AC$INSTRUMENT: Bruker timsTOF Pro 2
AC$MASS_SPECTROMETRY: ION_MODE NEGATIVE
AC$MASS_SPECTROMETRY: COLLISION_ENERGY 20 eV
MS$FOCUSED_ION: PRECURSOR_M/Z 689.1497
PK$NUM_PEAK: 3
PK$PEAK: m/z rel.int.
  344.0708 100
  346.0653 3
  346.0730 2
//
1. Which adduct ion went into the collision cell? [2M-H]-
2. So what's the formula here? C16H15N3O4S
